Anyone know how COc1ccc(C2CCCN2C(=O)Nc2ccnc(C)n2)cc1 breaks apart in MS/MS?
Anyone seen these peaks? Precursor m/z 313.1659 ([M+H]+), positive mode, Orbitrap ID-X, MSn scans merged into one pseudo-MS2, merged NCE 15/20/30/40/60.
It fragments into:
42.0339|28.9, 69.0446|29.1, 91.0542|24.7, 110.0712|100.0, 161.0961|74.0, 178.1227|28.1, 204.1019|29.9, 313.1661|79.2
